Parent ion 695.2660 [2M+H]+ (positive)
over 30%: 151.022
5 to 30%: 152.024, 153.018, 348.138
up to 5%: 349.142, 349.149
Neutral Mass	347.1304
Formula	C17H21N3O3S
Precursor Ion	C34H43N6O6S2+
Smiles	CSc1ccc(C(=O)N2CCOCC2c2noc(C(C)C)n2)cc1
Name	4-[4-(methylsulfanyl)benzoyl]-3-[5-(propan-2-yl)-1,2,4-oxadiazol-3-yl]morpholine
Instrument	Bruker timsTOF Pro 2
Collision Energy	40 eV
Ccs	266.4
